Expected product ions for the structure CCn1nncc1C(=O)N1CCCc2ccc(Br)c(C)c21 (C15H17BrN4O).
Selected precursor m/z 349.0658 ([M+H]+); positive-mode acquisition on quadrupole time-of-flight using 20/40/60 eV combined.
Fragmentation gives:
**over 30%** 214.110 349.066
**5 to 30%** 144.081 198.090 199.088 213.103 223.971 278.005
CCS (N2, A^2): 168.6
